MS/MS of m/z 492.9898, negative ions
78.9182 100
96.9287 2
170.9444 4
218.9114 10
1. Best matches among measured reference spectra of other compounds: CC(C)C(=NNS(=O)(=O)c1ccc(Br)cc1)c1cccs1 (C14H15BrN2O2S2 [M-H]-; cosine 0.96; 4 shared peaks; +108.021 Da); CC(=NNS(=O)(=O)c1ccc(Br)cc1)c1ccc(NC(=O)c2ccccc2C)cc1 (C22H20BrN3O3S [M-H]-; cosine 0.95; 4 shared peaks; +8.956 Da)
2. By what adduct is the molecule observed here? [M-H]-
3. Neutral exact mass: 493.9970
4. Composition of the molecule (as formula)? C20H19BrN2O4S2
5. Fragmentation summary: 218.9114 C6H4BrO2S-; 78.9182 Br-
6. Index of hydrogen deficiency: 12
7. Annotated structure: COc1ccc(C=NNS(=O)(=O)c2ccc(Br)cc2)cc1CSCc1ccco1
8. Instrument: Orbitrap ID-X
9. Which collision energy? NCE 60%
